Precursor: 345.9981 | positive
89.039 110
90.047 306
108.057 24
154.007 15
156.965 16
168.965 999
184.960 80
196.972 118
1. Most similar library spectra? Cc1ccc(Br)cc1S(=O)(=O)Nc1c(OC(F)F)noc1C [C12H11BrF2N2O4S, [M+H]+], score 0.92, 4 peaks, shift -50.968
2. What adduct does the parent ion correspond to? [M+H]+
3. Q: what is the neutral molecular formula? C10H12BrN5O2S
4. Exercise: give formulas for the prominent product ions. 168.965 C7H6Br+, 90.047 C7H6+, 89.039 C7H5+
5. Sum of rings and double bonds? 7
6. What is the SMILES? Cc1ccc(S(=O)(=O)NCc2nnn(C)n2)c(Br)c1
7. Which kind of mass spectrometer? Bruker timsTOF Pro 2
8. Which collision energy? 40 eV
9. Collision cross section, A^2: 165.1
